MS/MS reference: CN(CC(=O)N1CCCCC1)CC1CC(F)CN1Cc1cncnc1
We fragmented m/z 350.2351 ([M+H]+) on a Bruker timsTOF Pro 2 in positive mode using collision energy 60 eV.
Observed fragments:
- (80.0502,25)
- (93.0454,999)
- (180.0933,72)
- (194.1096,337)
Ion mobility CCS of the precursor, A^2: 181.6
